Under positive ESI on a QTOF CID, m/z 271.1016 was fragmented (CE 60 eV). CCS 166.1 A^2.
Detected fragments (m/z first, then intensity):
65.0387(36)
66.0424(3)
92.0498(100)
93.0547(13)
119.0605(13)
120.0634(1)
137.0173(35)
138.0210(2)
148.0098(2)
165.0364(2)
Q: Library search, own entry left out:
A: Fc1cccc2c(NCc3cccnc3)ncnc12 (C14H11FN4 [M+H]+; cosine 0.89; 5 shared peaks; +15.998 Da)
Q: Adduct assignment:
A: [M+H]+
Q: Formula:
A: C14H14N4S
Q: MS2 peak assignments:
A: 137.0173 C6H5N2S+, 92.0498 C6H6N+
Q: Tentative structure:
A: CCc1cc2c(NCc3cccnc3)ncnc2s1
